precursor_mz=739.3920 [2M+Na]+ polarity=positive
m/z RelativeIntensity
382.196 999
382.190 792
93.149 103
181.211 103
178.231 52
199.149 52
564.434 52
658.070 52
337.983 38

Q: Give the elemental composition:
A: C19H26N4O3
Q: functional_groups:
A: amide, pyridine, piperidine
Q: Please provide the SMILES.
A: NC(=O)c1ccc(C(=O)N2CCC(NC(=O)C3CCCCC3)CC2)cn1
Q: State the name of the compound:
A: 5-(4-cyclohexaneamidopiperidine-1-carbonyl)pyridine-2-carboxamide
Q: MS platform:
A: Bruker timsTOF Pro 2
Q: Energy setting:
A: 60 eV
Q: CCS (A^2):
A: 218.6
